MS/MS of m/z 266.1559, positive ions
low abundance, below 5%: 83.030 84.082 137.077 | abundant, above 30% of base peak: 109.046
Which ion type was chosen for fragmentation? [M+H]+. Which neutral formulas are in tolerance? C12H21F2NO3 (-1.2 ppm), C15H20FNO2 (+3.1 ppm), C8H17F2N7O (+8.9 ppm); 9 CHNOPSFCl formulas within 10 ppm. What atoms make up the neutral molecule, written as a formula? C15H20FNO2. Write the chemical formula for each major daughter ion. 109.046 C7H6F+; 84.082 C5H10N+. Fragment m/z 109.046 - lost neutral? C8H15NO2. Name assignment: 1-[2-(4-fluorophenyl)propyl]piperidine-2-carboxylic acid. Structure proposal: CC(CN1CCCCC1C(=O)O)c1ccc(F)cc1. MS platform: Bruker timsTOF Pro 2. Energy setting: 40 eV. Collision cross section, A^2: 157.9.
